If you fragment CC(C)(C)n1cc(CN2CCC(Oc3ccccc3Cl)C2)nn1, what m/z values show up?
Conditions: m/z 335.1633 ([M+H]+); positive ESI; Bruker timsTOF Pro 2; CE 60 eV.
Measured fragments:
major (over 30%): 83.0613
moderate (5 to 30%): 70.0665 [C4H8N+], 77.0394 [C6H5+], 80.0504 [C5H6N+], 82.0409 [C3H4N3+], 82.0661 [C5H8N+], 83.0735 [C5H9N+], 94.0656, 96.0813, 106.0657, 123.0922 [C7H11N2+], 210.0681 [C11H13ClNO+]
minor (up to 5%): 68.0506 [C4H6N+], 79.0551 [C6H7+], 95.0604 [C5H7N2+], 108.0810
CCS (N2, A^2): 182.0
